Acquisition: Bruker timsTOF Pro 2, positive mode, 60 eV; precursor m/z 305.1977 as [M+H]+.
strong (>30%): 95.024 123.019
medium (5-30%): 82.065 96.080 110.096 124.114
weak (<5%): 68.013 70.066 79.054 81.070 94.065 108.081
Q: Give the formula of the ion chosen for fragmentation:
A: C16H25N4O2+
Q: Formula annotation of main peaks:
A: 124.114 C8H14N+; 123.019 C5H3N2O2+; 110.096 C7H12N+; 96.080 C6H10N+; 95.024 C4H3N2O+
Q: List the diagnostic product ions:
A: 70.066 = pyrrolinium (proline/pyrrolidine immonium)
Q: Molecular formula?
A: C16H24N4O2
Q: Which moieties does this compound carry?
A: amide; tertiary amine; pyrrolidine
Q: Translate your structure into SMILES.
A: CC(C)Oc1cnc(C(=O)N2CCC3(CCN(C)C3)C2)cn1
Q: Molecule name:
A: 2-methyl-7-[5-(propan-2-yloxy)pyrazine-2-carbonyl]-2,7-diazaspiro[4.4]nonane
